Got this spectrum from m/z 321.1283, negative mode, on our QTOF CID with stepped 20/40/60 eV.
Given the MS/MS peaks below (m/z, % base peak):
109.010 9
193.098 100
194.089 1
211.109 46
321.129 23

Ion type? [M-H]-. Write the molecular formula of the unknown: C16H22N2O3S. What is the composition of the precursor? C16H21N2O3S-. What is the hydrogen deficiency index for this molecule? 7. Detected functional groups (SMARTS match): amide; thiophene. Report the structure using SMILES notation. O=C(CCCNC(=O)C1CC1)NCC1OCCc2sccc21.
